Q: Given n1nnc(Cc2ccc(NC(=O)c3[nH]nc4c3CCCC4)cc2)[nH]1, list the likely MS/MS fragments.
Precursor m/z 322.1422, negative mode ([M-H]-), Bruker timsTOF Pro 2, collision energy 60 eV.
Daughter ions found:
{93.0447 ... 24, 119.0623 ... 18, 121.0775 ... 100, 146.0726 ... 54, 157.0419 ... 31, 174.0786 ... 9, 251.1079 ... 22}
